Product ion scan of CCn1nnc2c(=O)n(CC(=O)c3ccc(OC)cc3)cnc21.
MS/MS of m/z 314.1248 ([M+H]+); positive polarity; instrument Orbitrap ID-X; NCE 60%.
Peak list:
Mass;relative abundance;ion
56.0491;0.02;
67.0287;0.34;
71.0600;0.03;
79.0286;0.06;
83.0235;0.03;
91.0538;0.07;C7H7+
94.0396;0.33;
95.0600;0.37;
117.0570;0.02;
121.0644;1.00;C8H9O+
122.0345;0.13;
133.0518;0.04;
135.0437;0.07;C8H7O2+
146.0596;0.02;
148.0753;0.10;
149.0592;0.07;C9H9O2+
158.0594;0.03;
196.0826;0.03;
